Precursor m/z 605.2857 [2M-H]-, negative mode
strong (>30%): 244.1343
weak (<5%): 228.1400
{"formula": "C17H21NO4", "groups": "carboxylic acid, amide, benzene ring", "smiles": "Cc1cc(OCC(=O)O)ccc1NC(=O)C1CCC=CCC1", "instrument": "Bruker timsTOF Pro 2", "collision_energy": "60 eV", "ccs": "244.5"}
